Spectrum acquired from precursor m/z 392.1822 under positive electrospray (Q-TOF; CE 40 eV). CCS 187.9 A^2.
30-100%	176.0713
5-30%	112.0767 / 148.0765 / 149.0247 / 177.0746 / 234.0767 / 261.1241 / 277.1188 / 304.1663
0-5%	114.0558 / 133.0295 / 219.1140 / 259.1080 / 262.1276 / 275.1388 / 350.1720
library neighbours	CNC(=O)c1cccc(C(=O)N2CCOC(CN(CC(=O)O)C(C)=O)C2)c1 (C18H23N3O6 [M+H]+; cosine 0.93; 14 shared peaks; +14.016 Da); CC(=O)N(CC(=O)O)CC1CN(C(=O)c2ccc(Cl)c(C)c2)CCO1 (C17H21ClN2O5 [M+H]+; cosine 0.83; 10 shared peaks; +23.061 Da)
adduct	[M+H]+
neutral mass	391.1743
candidate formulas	C17H25ClF3N5 (-0.3 ppm), C20H29N3OS2 (-0.7 ppm), C16H26FN3O7 (-1.4 ppm), C19H25N3O6 (+1.5 ppm), C11H26FN5O9 (+8.9 ppm); 93 CHNOPSFCl formulas within 10 ppm
formula	C19H25N3O6
rdbe	9
smiles	N1(C(=O)c2cccc(C(=O)N(C)C)c2)CCOC(CN(CC(=O)O)C(C)=O)C1
